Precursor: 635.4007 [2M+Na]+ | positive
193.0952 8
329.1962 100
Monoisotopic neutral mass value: 306.2056
Molecular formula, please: C16H26N4O2
Peak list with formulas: 193.0952 C8H14N2NaO2+
What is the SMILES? CN(C(=O)NC(C)CC(=O)NC(C)C)C(C)c1cccnc1
Which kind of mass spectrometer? Bruker timsTOF Pro 2
CE: stepped 20/40/60 eV
Collision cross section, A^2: 247.7
